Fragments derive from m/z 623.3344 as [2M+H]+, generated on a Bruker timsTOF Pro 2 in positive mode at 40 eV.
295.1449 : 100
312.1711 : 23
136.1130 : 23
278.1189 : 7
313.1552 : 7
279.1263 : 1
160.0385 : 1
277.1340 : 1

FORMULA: C18H21N3O2
GROUPS: amide; urea; benzene ring
SMILES: c1ccc(C(N)=O)cc1CNC(=O)NCCCc1ccccc1
